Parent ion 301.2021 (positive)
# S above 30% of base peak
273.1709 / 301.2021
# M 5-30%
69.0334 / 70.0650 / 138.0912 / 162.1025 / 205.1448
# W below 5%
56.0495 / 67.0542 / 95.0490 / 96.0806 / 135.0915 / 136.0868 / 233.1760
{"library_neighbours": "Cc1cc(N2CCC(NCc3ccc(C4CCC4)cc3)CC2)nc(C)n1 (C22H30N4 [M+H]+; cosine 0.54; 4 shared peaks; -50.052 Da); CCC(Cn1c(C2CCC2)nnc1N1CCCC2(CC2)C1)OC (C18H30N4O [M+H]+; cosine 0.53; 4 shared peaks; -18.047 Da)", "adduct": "[M+H]+", "candidate_formulas": "C17H24N4O (-0.6 ppm), C17H32S2 (+0.9 ppm), C12H24F4N4 (+3.7 ppm); 7 CHNOPSFCl formulas within 5 ppm", "formula": "C17H24N4O", "neutral_losses": "C2H4 (ethylene) to 273.1709", "smiles": "N1(C(=O)C2CC2)CCN(c2cc(C3CCC3)nc(C)n2)CC1", "instrument": "Orbitrap ID-X", "collision_energy": "stepped or merged NCE 20/45/60"}
